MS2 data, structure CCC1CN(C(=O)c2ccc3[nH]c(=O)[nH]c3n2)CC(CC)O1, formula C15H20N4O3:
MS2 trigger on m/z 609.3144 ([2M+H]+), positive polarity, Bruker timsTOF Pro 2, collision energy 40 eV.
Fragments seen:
1) 126.1301 (5)
2) 162.0297 (18)
3) 233.1034 (13)
4) 305.1617 (100)
